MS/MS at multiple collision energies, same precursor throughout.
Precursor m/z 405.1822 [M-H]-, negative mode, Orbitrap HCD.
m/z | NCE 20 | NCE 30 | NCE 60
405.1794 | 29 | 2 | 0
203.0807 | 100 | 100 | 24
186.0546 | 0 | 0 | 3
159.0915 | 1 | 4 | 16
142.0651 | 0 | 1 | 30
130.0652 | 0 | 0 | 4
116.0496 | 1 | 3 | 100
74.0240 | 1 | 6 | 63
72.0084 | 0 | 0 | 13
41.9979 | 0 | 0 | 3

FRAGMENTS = 159.0915 C10H11N2-, 142.0651 C10H8N-, 116.0496 C8H6N-, 74.0240 C2H4NO2-, 72.0084 C2H2NO2-
FORMULA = C24H26N2O4
SMILES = CC1(C)CCc2cc(CC(=O)NC(Cc3c[nH]c4ccccc34)C(=O)O)ccc2O1
